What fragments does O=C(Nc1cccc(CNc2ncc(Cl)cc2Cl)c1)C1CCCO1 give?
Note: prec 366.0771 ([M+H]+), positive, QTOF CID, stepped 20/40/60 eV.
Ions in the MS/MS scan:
mass = [79.0550, 91.0550, 106.0659, 108.0817, 120.0813, 130.0660, 131.0826, 132.0822, 134.0608, 143.0739, 148.0764, 158.0968, 160.0767, 176.1078, 204.1025, 366.0778];
rel = [7, 11, 23, 11, 4, 7, 4, 4, 11, 8, 8, 6, 4, 100, 76, 23];
ann = ["C6H7+", "C7H7+", "C7H8N+", "C7H10N+", "C8H10N+", "C9H8N+", "", "C9H10N+", "C8H8NO+", "C10H9N+", "C9H10NO+", "C11H12N+", "C10H10NO+", "C11H14NO+", "C12H14NO2+", "C17H18Cl2N3O2+"]
